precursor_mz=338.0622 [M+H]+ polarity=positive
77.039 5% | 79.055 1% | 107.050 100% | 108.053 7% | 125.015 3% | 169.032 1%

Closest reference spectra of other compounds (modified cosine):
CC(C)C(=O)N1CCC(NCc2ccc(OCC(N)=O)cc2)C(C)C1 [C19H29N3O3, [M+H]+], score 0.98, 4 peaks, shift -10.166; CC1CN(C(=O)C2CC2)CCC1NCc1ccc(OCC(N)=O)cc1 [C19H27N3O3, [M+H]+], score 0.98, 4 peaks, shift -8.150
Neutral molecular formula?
C16H16ClNO3S
Which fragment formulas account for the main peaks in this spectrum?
125.015 C7H6Cl+, 77.039 C6H5+
Which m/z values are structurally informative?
125.015 = chlorobenzyl, 77.039 = phenyl
In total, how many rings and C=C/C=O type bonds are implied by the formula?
9
Propose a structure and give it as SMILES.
CS(=O)(=O)c1ccc(CNC(=O)Cc2ccc(Cl)cc2)cc1
Instrument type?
Bruker timsTOF Pro 2
Which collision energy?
40 eV
CCS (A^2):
188.3
